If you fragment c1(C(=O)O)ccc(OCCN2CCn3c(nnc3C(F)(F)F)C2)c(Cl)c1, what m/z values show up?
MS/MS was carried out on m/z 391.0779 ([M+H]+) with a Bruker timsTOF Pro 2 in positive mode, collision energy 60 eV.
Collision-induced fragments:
      质荷比      相对强度
   82.067        30
   91.055        44
   99.000        29
  131.030        53
  138.028        28
  150.029        42
  151.036        78
  164.043        46
  171.021        31
  176.043        37
  191.055        82
  219.086       100
Collision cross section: 180.6
